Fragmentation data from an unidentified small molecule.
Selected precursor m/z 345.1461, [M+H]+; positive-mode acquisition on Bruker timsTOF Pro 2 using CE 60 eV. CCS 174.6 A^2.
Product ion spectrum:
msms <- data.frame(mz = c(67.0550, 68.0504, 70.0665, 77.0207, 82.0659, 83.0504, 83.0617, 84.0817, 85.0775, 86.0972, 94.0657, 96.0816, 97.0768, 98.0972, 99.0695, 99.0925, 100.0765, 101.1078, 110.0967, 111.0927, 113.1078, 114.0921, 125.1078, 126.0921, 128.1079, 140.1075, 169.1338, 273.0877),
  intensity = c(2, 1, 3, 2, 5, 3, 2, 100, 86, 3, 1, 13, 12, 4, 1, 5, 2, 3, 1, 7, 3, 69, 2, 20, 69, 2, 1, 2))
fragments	128.1079 C7H14NO+; 126.0921 C7H12NO+; 114.0921 C6H12NO+; 96.0816 C6H10N+; 84.0817 C5H10N+
formula	C13H23F3N2O3S
smiles	CC1CN(C2CCOCC2)CCN1S(=O)(=O)CCC(F)(F)F
